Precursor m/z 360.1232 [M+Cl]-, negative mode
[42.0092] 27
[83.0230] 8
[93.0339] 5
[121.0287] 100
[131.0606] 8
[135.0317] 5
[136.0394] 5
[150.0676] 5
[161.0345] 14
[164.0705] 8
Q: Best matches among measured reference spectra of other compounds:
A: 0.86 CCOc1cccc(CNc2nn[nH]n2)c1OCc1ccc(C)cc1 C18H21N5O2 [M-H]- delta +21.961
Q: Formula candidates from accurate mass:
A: C17H19N5O2 (-0.2 ppm), C14H28FNO2S2 (-2.3 ppm), C12H20ClN9 (+2.4 ppm), C16H23NO6 (+3.9 ppm), C14H25F2NO3S (+4.5 ppm); 15 CHNOPSFCl formulas within 5 ppm
Q: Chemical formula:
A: C17H19N5O2
Q: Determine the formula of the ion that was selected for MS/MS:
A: C17H19ClN5O2-
Q: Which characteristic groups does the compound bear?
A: benzene ring
Q: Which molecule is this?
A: N-[2-(benzyloxy)-3-ethoxybenzyl]-1H-tetrazol-5-amine
Q: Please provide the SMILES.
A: CCOc1cccc(CNc2nn[nH]n2)c1OCc1ccccc1
Q: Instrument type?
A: Orbitrap ID-X
Q: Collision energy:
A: NCE 60
